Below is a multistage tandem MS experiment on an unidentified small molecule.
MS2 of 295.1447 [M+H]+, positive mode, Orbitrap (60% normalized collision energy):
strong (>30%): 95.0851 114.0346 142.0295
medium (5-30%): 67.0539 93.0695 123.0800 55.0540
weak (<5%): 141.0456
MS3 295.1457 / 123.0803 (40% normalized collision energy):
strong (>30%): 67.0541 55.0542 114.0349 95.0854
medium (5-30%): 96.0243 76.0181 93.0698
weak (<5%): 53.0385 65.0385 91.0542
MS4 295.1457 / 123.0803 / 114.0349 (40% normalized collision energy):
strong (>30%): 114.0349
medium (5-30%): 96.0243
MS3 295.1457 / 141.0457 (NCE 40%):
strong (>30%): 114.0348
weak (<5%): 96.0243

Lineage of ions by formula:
C15H20FN2O3+, minus C7H9FN2O2 gives C8H11O+
C15H20FN2O3+, minus C9H14O2 gives C6H6FN2O+
Formula	C15H19FN2O3
Smiles	COC(=O)C1CCCCC1(C)NC(=O)c1ccc(F)cn1
